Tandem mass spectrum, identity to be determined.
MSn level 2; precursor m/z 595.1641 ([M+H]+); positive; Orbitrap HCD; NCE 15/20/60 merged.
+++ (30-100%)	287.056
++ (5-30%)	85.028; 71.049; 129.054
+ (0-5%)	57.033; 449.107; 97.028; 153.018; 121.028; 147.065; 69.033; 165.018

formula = C27H30O15
smiles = CC1OC(OCC2OC(Oc3c(-c4ccc(O)cc4)oc4cc(O)cc(O)c4c3=O)C(O)C(O)C2O)C(O)C(O)C1O
name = Nicotiflorin
reported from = Ginkgo biloba, Camellia sinensis, Prunus avium and 135 more
